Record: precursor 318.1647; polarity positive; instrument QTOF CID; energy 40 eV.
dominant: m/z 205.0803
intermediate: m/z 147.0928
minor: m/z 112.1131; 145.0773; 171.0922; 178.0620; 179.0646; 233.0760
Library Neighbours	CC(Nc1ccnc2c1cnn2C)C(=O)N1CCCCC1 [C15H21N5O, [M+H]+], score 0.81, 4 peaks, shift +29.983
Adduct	[M+H]+
Formula	C17H23N3OS
Fragments	205.0803 C11H13N2S+; 179.0646 C9H11N2S+; 147.0928 C9H11N2+
Rdbe	8
Smiles	n1c(C)c(C)c(C)c(C#N)c1SC(C)C(=O)NC1CCCC1
